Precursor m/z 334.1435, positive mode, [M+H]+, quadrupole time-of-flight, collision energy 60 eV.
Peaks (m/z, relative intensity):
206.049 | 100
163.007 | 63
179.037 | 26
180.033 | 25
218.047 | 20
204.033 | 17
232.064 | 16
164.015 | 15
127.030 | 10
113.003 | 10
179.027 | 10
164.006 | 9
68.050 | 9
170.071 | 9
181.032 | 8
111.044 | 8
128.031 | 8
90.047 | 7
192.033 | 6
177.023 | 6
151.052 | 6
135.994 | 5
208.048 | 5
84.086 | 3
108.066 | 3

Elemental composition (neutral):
C16H20ClN5O
Which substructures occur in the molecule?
amide; tertiary amine; aniline nitrogen; pyridine; piperazine; aryl chloride
Assigned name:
1-[4-(6-chloro-1,8-naphthyridin-2-yl)piperazin-1-yl]-2-(dimethylamino)ethan-1-one
Report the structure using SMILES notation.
CN(C)CC(=O)N1CCN(c2ccc3cc(Cl)cnc3n2)CC1
